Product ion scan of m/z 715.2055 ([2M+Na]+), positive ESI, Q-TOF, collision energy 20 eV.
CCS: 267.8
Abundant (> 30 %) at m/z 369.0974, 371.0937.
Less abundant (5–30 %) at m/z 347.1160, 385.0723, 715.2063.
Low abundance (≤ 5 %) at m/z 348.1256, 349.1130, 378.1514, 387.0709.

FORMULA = C18H19ClN2O3
